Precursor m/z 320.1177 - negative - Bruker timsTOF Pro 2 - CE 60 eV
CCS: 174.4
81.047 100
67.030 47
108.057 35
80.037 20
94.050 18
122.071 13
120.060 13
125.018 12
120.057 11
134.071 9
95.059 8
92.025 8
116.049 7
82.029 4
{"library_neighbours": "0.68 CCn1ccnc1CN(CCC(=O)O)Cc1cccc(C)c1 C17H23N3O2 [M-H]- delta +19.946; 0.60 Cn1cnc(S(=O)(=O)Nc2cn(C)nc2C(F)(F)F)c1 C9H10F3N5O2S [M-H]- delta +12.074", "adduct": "[M-H]-", "neutral_mass": "321.1244", "formula": "C16H20ClN3O2", "groups": "carboxylic acid; tertiary amine; benzene ring; imidazole; aryl chloride", "smiles": "CCn1ccnc1CN(CCC(=O)O)Cc1ccccc1Cl"}
